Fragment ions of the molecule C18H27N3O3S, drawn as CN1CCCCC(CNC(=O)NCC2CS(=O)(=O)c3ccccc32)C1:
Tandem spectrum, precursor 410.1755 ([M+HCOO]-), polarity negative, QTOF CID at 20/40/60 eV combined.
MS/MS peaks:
Small peaks, 0-5%: 138.0669,158.0601,196.0457 [C9H10NO2S-] | Mid-size peaks, 5-30%: 103.0554 [C8H7-],132.0816 [C9H10N-],167.0173 [C8H7O2S-],184.1455 [C9H18N3O-],300.2115 [C18H26N3O-] | Big peaks, 30-100%: 179.0172 [C9H7O2S-],364.1705 [C18H26N3O3S-],410.1757
